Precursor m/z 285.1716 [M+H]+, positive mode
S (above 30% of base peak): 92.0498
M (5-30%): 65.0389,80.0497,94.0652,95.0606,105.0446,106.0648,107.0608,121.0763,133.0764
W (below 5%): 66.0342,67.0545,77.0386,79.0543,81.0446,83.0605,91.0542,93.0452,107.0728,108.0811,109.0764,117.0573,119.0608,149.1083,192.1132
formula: C16H20N4O
fragments: 95.0606 C5H7N2+, 92.0498 C6H6N+, 65.0389 C5H5+
smiles: c1cnn(C)c1C1CCCCN1C(=O)c1cccc(C)n1
name: 2-methyl-6-[2-(1-methyl-1H-pyrazol-5-yl)piperidine-1-carbonyl]pyridine
instrument: Bruker timsTOF Pro 2
collision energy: 60 eV
ccs: 172.1
